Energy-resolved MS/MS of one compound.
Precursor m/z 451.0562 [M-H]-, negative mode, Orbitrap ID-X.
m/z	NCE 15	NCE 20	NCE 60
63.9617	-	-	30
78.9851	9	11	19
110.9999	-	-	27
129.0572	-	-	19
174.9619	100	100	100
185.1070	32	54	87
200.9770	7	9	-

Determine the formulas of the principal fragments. 174.9619 C6H4ClO2S-. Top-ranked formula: C20H21ClN2O4S2. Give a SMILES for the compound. O=S1(=O)CC(NCCc2c[nH]c3ccccc23)C(S(=O)(=O)c2ccc(Cl)cc2)C1.
